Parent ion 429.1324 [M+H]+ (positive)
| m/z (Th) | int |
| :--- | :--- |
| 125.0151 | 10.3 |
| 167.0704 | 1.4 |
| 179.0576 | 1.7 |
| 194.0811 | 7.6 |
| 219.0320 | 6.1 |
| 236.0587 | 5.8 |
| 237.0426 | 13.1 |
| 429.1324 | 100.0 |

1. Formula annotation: C21H21ClN4O4
2. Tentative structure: COc1ccc(C=NNC(=O)c2ccn(Cc3ccc(Cl)cc3)n2)c(OC)c1OC
3. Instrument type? Orbitrap ID-X
4. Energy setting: 20% (normalized)
